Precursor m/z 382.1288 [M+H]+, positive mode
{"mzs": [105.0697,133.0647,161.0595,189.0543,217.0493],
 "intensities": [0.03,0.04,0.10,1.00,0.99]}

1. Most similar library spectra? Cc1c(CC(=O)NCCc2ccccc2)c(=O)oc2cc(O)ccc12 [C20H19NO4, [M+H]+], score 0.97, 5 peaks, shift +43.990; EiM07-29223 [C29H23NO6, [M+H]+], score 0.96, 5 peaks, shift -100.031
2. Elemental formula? C21H19NO6
3. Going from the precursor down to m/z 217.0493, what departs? C9H11NO2
4. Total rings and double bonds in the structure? 13
5. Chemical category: Carboxylic acids and derivatives
6. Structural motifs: carboxylic acid; amide; phenol; benzene ring
7. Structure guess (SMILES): Oc1ccc2c(C)c(CC(=O)NC(Cc3ccccc3)C(=O)O)c(=O)oc2c1
8. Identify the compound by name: EiM07-28439
9. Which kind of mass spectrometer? Orbitrap ID-X
10. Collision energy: merged NCE 15/20/60
